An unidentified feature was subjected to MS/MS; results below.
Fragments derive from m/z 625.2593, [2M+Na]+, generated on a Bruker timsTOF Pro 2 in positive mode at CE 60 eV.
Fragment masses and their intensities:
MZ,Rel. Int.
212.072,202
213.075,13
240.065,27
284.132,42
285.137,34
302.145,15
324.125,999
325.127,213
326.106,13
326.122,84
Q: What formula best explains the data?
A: C14H23NO4S
Q: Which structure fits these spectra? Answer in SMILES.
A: C1CCCC1(O)C(=O)N1CCCC2(CCS(=O)(=O)C2)C1
